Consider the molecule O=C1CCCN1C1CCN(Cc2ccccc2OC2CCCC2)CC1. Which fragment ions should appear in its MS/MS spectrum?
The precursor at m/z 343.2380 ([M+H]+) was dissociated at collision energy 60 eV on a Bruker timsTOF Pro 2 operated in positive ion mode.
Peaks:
5-30%:
79.0546 [C6H7+]
>30%:
77.0390 [C6H5+]	107.0495 [C7H7O+]
